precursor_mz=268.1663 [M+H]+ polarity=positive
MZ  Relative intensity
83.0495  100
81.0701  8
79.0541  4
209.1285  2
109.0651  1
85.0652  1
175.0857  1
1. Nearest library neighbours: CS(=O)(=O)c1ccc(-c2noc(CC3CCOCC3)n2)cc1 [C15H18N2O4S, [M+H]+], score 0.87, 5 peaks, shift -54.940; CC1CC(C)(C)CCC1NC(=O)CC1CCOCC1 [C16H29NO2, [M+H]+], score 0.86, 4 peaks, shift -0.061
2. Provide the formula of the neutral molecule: C13H21N3O3
3. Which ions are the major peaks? 83.0495 C5H7O+; 81.0701 C6H9+; 79.0541 C6H7+
4. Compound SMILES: C1COCCC1Cc1nc(C(C)(C)NC(C)=O)no1
5. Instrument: Bruker timsTOF Pro 2
6. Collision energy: 40 eV
7. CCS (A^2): 163.9
